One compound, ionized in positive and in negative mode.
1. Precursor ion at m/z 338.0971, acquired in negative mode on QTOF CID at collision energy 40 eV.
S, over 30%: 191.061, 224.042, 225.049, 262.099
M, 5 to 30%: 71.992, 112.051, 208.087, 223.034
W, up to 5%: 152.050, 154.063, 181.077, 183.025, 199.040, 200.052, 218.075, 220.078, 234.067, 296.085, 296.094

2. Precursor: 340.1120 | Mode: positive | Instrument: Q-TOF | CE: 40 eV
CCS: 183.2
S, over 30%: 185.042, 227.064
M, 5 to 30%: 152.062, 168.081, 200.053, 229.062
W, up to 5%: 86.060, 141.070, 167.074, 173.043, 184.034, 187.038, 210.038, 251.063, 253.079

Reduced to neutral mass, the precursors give 339.1044 from 338.0971 as [M-H]-; 339.1047 from 340.1120 as [M+H]+.
Formula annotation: C18H17N3O2S. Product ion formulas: from the [M+H]+ precursor, 253.079 C15H13N2S+; 251.063 C15H11N2S+; 227.064 C13H11N2S+; 86.060 C4H8NO+. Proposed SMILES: CC(=O)NC(C)C(=O)Nc1nc(-c2cccc3ccccc23)cs1.
